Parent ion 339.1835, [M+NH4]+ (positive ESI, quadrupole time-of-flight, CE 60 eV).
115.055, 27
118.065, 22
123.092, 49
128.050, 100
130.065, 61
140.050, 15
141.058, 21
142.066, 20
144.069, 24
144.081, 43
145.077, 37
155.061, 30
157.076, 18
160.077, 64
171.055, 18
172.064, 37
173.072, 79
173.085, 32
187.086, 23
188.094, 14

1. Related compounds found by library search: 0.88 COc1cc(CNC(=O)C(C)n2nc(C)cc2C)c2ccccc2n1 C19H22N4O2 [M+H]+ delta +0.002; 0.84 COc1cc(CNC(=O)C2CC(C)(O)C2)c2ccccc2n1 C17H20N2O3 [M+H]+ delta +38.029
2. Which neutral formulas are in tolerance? C17H24NO3P (+0.9 ppm), C14H22F3N3S (+3.2 ppm), C16H23N3O2S (-4.4 ppm), C10H22F3N3O5 (-4.6 ppm), C14H17F2N7 (-5.2 ppm); 33 CHNOPSFCl formulas within 10 ppm
3. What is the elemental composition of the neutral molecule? C16H23N3O2S
4. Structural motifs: tertiary amine, nitrile, sulfonamide, benzene ring
5. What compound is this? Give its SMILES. C(C)(c1ccc(C#N)cc1)N(CC)CCN1CCCS1(=O)=O
6. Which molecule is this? 4-(1-{[2-(1,1-dioxo-1lambda6,2-thiazolidin-2-yl)ethyl](ethyl)amino}ethyl)benzonitrile
